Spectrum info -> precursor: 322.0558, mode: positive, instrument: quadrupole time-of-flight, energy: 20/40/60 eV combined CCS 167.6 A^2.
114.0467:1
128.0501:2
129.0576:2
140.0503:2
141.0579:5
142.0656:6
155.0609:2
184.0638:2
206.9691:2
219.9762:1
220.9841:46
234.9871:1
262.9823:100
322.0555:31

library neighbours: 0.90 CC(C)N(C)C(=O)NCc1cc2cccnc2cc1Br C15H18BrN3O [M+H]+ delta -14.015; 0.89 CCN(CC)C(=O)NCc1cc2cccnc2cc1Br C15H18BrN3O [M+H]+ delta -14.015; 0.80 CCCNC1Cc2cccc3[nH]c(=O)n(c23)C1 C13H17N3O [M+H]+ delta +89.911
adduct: [M+H]+
formula: C14H16BrN3O
name: 1-[(7-bromoquinolin-6-yl)methyl]-3-ethyl-3-methylurea
smiles: CCN(C)C(=O)NCc1cc2cccnc2cc1Br
